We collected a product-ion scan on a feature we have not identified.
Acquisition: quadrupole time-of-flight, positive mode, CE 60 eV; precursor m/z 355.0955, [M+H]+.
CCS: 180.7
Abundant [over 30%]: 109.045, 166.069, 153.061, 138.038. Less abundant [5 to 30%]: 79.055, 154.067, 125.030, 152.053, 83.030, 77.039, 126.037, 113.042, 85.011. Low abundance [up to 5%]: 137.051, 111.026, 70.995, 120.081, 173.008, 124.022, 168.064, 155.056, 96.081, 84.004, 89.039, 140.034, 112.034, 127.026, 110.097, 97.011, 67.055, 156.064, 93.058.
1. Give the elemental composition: C16H19FN2O2S2
2. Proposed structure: O=S(=O)(NCCc1nc2c(s1)CCCC2)c1ccc(C)c(F)c1
